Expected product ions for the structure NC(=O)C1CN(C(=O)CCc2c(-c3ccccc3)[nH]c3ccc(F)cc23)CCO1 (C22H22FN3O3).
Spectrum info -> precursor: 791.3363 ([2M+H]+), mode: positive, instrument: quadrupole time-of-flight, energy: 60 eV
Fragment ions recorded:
{"masses": [86.060, 131.081, 224.087, 224.143, 396.172],
 "heights": [10.0, 8.2, 100.0, 2.3, 6.6],
 "label": ["C4H8NO+", "C5H11N2O2+", "C15H11FN+", "", "C22H23FN3O3+"]}
